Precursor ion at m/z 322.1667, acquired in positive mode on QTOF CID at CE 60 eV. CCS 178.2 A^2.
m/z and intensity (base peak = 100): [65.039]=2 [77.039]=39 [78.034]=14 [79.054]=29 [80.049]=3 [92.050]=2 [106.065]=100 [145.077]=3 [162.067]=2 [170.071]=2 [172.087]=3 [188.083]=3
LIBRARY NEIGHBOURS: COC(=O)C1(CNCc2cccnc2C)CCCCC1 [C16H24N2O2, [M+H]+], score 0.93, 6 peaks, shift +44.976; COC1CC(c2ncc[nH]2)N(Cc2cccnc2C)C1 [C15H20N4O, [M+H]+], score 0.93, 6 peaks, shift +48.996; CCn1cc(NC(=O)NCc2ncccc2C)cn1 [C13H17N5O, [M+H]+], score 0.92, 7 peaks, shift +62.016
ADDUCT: [M+H]+
FORMULA: C18H19N5O
GROUPS: amide; aniline nitrogen; benzene ring; pyridine; pyrazole
SMILES: Cc1cnn(-c2ccc(C(N)=O)cc2NCc2cccnc2C)c1
NAME: 4-(4-methyl-1H-pyrazol-1-yl)-3-{[(2-methylpyridin-3-yl)methyl]amino}benzamide
